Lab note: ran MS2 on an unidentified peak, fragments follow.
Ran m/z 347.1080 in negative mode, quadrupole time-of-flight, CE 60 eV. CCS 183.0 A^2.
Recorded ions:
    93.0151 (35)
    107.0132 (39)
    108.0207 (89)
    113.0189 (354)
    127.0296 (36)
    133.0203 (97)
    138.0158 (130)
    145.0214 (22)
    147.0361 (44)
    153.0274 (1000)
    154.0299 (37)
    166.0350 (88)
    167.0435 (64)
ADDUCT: [M-H]-
FORMULA: C15H14F2N6O2
GROUPS: amide; benzene ring; imidazole; pyrazole; aryl fluoride
SMILES: c1(F)cc2ncn(CC(=O)Nc3cnn(CC(=O)NC)c3)c2cc1F
